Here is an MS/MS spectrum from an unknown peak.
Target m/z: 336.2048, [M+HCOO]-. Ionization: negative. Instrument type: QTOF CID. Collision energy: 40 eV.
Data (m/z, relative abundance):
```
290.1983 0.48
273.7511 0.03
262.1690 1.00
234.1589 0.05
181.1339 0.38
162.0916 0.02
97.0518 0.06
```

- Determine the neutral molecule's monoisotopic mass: 291.2059
- Peak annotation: 290.1983 C15H24N5O-; 262.1690 C13H20N5O-; 181.1339 C10H17N2O-
- NEUTRAL_LOSSES: CH2O2 (formic acid from the adduct) to 290.1983; C3H6O2 (C3H6O2 (methyl acetate or propionic acid)) to 262.1690
- What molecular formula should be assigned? C15H25N5O
- Double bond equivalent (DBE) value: 6
- Substructure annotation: amide, secondary amine, piperidine
- Resolved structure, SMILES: N1CCC2CCCCC2C1C(=O)NCc1cnnn1CC
